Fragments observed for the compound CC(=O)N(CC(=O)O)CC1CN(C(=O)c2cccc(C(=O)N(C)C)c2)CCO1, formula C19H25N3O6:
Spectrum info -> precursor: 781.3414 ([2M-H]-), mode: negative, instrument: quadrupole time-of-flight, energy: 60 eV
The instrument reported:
data <- data.frame(Mz = c(72.0448, 112.0404, 128.0729, 192.0670, 235.1083, 236.1062, 249.0910, 346.1771, 348.1561, 390.1670),
  RelativeIntensity = c(4, 2, 3, 29, 12, 3, 4, 3, 100, 52),
  annotation = c("C3H6NO-", "C5H6NO2-", "C6H10NO2-", "C10H10NO3-", "C12H15N2O3-", NA, NA, "C18H24N3O4-", "C17H22N3O5-", "C19H24N3O6-"))
Ion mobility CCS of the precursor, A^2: 258.2
